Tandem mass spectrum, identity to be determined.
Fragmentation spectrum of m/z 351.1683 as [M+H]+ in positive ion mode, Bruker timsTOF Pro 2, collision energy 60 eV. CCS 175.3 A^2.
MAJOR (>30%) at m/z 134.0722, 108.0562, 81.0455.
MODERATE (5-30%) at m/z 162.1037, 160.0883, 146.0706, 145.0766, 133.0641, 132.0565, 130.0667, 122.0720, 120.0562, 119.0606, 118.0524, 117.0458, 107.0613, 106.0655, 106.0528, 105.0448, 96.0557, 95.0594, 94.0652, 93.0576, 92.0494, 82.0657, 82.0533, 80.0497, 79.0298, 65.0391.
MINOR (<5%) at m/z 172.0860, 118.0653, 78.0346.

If [M+H]+ is correct, the neutral compound is 351.1683 - 1.0073 = 350.1610 Da.
Mass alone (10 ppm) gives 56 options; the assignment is C17H18N8O, error +1.9 ppm, RDBE 13.
Fragments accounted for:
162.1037 C9H12N3+, loss of C8H7N5O
134.0722 C7H8N3+, loss of C10H11N5O
132.0565 C7H6N3+, loss of C10H13N5O
108.0562 C5H6N3+, loss of C12H13N5O
107.0613 C6H7N2+, loss of C11H12N6O
106.0655 C7H8N+, loss of C10H11N7O
82.0657 C5H8N+, loss of C12H11N7O
81.0455 C4H5N2+, loss of C13H14N6O
79.0298 C4H3N2+, loss of C13H16N6O
Result: 1-(pyrazin-2-yl)-N-[4-(1H-1,2,3,4-tetrazol-5-yl)phenyl]piperidine-4-carboxamide | C17H18N8O | O=C(Nc1ccc(-c2nnn[nH]2)cc1)C1CCN(c2cnccn2)CC1
